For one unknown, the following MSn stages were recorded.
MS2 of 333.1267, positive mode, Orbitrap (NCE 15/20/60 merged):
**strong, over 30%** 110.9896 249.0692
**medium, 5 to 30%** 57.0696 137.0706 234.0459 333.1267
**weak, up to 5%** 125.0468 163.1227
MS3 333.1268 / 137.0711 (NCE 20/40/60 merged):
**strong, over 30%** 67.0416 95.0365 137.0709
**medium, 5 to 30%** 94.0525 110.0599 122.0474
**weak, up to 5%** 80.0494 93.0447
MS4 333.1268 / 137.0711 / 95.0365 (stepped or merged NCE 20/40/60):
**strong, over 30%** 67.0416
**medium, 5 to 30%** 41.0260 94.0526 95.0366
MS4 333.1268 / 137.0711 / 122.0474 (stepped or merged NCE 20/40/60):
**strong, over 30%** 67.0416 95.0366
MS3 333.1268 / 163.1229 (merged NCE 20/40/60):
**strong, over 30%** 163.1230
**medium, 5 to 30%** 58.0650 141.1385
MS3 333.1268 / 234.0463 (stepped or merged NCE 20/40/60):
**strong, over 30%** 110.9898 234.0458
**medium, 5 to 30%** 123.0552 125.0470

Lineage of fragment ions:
C17H21N2O3S+, minus C10H12O2S gives C7H9N2O+, minus C2H4N gives C5H5NO+
C17H21N2O3S+, minus C10H12O2S gives C7H9N2O+, minus CH3 gives C6H6N2O+
C17H21N2O3S+, minus C7H6O3S gives C10H15N2+
C17H21N2O3S+, minus C6H11O gives C11H10N2O2S+
- Adduct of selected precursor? [M+H]+
- Predicted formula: C17H20N2O3S
- Structure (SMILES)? CCCCC(=O)Nc1ccc(NC(=O)c2cccs2)cc1OC
